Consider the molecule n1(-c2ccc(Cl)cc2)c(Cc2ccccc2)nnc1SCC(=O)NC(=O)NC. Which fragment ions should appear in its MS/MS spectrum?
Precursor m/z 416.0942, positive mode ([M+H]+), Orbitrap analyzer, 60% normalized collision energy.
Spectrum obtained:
# +++ [above 30% of base peak]
91.054
# ++ [5-30%]
115.054, 117.069, 145.075, 300.036
# + [below 5%]
103.054, 118.065, 182.977, 286.020, 301.043, 342.046, 385.052
